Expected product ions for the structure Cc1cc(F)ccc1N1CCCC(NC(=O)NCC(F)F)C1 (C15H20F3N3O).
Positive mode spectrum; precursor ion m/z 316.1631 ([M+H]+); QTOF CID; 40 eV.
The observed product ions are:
strong (>30%): 192.119
medium (5-30%): 177.096 164.088 138.072 136.056
weak (<5%): 191.101 190.103 176.088 150.071 149.064 109.045 84.081
CCS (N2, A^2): 168.9
